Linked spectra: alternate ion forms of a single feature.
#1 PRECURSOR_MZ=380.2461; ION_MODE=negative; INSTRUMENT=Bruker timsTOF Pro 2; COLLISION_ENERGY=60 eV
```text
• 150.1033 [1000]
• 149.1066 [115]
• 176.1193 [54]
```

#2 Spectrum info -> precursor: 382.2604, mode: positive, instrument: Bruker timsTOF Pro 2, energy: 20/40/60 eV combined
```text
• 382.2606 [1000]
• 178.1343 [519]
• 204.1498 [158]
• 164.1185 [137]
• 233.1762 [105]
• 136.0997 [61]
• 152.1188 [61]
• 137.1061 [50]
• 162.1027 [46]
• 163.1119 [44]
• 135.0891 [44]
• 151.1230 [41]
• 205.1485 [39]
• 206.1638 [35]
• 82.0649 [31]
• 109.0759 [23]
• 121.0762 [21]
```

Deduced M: 381.2534 from 380.2461 as [M-H]-, 381.2531 from 382.2604 as [M+H]+.
1. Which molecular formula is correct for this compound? C22H31N5O
2. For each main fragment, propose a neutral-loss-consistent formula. from the [M+H]+ precursor, 233.1762 C13H21N4+; 204.1498 C12H18N3+; 178.1343 C10H16N3+; 164.1185 C9H14N3+; 136.0997 C8H12N2+
3. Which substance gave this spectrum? N-(2-ethylphenyl)-2-{4-[6-methyl-2-(propan-2-yl)pyrimidin-4-yl]piperazin-1-yl}acetamide
4. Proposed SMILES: CCc1ccccc1NC(=O)CN1CCN(c2cc(C)nc(C(C)C)n2)CC1
